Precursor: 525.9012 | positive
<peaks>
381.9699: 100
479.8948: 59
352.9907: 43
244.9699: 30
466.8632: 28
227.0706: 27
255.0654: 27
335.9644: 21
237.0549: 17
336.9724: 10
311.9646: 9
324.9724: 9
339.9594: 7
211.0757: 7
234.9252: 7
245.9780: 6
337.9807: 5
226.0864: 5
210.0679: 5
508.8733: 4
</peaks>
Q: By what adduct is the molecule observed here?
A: [M+H]+
Q: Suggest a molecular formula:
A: C15H13I2NO4
Q: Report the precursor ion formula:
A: C15H14I2NO4+
Q: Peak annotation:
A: 479.8948 C14H12I2NO2+, 381.9699 C15H11IO4+, 352.9907 C14H12INO2+, 255.0654 C15H11O4+, 244.9699 C8H8IN+
Q: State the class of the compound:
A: Amino acids, peptides, and analogues
Q: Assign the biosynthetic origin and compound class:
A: Amino acids and Peptides / Small peptides / Aminoacids
Q: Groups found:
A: carboxylic acid, phenol, primary amine, benzene ring
Q: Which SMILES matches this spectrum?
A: c1cc(Oc2ccc(CC(N)C(=O)O)cc2I)cc(I)c1O
Q: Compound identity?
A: 3,3'-Diiodo-L-thyronine
Q: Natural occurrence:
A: Homo sapiens
Q: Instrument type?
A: Orbitrap ID-X
Q: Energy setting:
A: 30% (normalized)
